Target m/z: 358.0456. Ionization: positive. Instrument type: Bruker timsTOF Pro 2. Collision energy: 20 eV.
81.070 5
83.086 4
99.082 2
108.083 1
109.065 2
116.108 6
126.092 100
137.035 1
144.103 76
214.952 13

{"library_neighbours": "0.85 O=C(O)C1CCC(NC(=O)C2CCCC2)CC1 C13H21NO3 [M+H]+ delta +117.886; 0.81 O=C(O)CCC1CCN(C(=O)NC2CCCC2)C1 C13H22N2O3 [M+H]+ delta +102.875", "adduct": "[M+H]+", "neutral_mass": "357.0376", "formula": "C15H17BrFNO3", "smiles": "O=C(NC1COc2cc(F)c(Br)cc21)C1(O)CCCCC1"}
